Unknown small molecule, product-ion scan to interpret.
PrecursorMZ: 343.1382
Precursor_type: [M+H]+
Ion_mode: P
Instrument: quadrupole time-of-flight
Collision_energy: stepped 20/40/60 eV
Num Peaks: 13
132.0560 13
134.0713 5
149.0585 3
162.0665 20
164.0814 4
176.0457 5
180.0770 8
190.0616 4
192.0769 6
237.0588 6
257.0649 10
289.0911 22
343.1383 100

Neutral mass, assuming [M+H]+: 343.1382 - 1.0073 = 342.1309 Da.
68 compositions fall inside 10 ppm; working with C15H17F3N4O2 (+1.6 ppm; RDBE 8).
Peak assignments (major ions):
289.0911 C11H12F3N4O2+, loss of C4H6
257.0649 C10H8F3N4O+, loss of C5H10O
237.0588 C10H7F2N4O+, loss of C5H11FO
192.0769 C9H10N3O2+, loss of C6H8F3N
176.0457 C8H6N3O2+, loss of C7H12F3N
162.0665 C8H8N3O+, loss of C7H10F3NO
132.0560 C7H6N3+, loss of C8H12F3NO2
Compound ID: N-(cyclopropylmethyl)-4-methoxy-1-methyl-N-(2,2,2-trifluoroethyl)-1H-pyrazolo[3,4-b]pyridine-5-carboxamide; molecular formula C15H17F3N4O2; SMILES COc1c(C(=O)N(CC2CC2)CC(F)(F)F)cnc2c1cnn2C
